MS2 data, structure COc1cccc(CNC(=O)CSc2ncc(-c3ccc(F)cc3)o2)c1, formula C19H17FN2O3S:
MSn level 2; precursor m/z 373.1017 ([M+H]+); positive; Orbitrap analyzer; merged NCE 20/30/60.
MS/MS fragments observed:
- mz: 91.0538, int: 26
- mz: 95.0487, int: 6
- mz: 121.0445, int: 38
- mz: 121.0646, int: 100
- mz: 176.0506, int: 41
- mz: 236.0177, int: 48
- mz: 356.0746, int: 9
- mz: 373.1010, int: 20
